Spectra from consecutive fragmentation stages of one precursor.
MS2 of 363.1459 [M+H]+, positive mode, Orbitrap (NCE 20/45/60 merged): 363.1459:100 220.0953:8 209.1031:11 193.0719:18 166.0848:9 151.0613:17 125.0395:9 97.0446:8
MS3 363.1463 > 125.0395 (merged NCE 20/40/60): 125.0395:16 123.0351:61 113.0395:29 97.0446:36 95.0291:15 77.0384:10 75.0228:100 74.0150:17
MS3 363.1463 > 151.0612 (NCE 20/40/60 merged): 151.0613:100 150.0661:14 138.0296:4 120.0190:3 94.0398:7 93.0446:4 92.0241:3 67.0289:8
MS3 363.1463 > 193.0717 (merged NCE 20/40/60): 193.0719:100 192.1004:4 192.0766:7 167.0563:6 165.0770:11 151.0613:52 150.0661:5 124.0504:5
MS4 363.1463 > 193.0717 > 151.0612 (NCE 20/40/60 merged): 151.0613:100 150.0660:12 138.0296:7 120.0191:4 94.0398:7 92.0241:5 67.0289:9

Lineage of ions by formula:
C17H20FN4O4+ -(C10H14N4O3)-> C7H6FO+
C17H20FN4O4+ -(C11H13FO3)-> C6H7N4O+
C17H20FN4O4+ -(C9H11FO2)-> C8H9N4O2+ -(C2H2O)-> C6H7N4O+
1. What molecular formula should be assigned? C17H19FN4O4
2. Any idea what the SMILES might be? Cn1ncc(NC(=O)COc2ccc(F)cc2)c(N2CCOCC2)c1=O
